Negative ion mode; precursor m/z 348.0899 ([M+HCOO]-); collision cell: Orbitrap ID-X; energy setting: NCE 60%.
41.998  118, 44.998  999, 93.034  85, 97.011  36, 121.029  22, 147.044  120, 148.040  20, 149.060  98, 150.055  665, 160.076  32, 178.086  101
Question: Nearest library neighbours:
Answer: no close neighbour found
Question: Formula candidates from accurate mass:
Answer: C10H20Cl2FN3O2 (+0.1 ppm), C17H10FN5 (-1.1 ppm), C9H22NO6PS (+3.8 ppm), C16H17NO3S (-4.0 ppm), C14H11F2N5O (-4.8 ppm); 26 CHNOPSFCl formulas within 5 ppm
Question: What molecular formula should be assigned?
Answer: C16H17NO3S
Question: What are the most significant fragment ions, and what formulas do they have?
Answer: 178.086 C10H12NO2-, 160.076 C10H10NO-, 150.055 C8H8NO2-, 149.060 C9H9O2-, 147.044 C9H7O2-, 97.011 C5H5S-, 93.034 C6H5O-, 41.998 CNO-
Question: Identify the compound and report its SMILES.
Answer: C(NC(=O)Cc1cccs1)C1(O)CCOc2ccccc21
